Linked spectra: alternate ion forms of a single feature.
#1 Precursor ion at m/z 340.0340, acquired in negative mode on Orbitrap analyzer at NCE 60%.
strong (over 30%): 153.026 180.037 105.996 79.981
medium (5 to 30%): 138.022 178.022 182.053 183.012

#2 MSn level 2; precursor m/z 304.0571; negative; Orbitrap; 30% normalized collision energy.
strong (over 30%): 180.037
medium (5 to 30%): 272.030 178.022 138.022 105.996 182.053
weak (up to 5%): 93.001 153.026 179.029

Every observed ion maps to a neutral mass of 305.0646 from 340.0340 as [M+Cl]-; 305.0644 from 304.0571 as [M-H]-.
Q: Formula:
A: C11H13F2N3O3S
Q: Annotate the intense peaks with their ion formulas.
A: from the [M+Cl]- precursor, 138.022 C3H8NO3S-; 105.996 C2H4NO2S-; 79.981 H2NO2S-
Q: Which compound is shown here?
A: N-[(4,5-difluoro-1H-1,3-benzodiazol-2-yl)methyl]-2-methoxyethane-1-sulfonamide
Q: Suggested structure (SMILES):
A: COCCS(=O)(=O)NCc1nc2c(F)c(F)ccc2[nH]1
